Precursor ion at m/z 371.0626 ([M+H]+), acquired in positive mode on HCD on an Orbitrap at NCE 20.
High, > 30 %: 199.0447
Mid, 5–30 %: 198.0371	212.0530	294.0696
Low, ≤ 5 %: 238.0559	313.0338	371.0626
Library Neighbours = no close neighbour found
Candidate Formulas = C17H14N4O2S2 (-1.3 ppm), C8H11F5N4O7 (+1.4 ppm), C11H17Cl2FN6OS (+2.1 ppm), C9H16ClFN8OS2 (-2.1 ppm); 90 CHNOPSFCl formulas within 5 ppm
Formula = C17H14N4O2S2
Fragments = 294.0696 C16H12N3OS+; 212.0530 C13H10NS+; 198.0371 C12H8NS+
Rdbe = 13
Smiles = NC(=O)CSc1nnc(CN2c3ccccc3Sc3ccccc32)o1
Name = 2-{[5-(10H-phenothiazin-10-ylmethyl)-1,3,4-oxadiazol-2-yl]sulfanyl}acetamide
